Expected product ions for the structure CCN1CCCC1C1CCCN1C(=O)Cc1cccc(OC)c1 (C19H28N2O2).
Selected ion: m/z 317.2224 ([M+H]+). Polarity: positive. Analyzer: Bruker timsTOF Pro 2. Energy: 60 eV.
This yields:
peaks <- data.frame(x = c(121.0655, 124.1126, 91.0546, 96.0813, 98.0968, 77.0390),
  rel = c(100, 71, 63, 42, 26, 24),
  assignment = c("C8H9O+", "C8H14N+", "C7H7+", "C6H10N+", "C6H12N+", "C6H5+"))
